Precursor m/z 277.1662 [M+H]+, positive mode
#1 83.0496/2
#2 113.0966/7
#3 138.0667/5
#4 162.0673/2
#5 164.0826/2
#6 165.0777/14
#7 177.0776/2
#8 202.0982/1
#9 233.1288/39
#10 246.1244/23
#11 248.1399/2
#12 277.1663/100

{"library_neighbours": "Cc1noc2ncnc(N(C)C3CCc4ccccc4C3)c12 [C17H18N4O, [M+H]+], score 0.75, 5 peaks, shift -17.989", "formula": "C14H20N4O2", "rdbe": "7", "groups": "pyrimidine", "smiles": "Cc1noc2ncnc(N(C)CCC3CCOCC3)c12", "instrument": "Bruker timsTOF Pro 2", "collision_energy": "20 eV", "ccs": "168.5"}
